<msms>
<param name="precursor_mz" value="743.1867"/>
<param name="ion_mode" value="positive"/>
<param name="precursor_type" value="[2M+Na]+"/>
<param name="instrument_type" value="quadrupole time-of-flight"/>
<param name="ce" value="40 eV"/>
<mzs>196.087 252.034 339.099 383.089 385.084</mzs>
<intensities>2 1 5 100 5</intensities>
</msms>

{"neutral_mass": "360.0989", "formula": "C17H17ClN4O3", "precursor_ion": "C34H34Cl2N8NaO6+", "rdbe": "11", "smiles": "N(C(=O)c1nc(N2CCCC2)ncc1Cl)C(C(=O)O)c1ccccc1"}
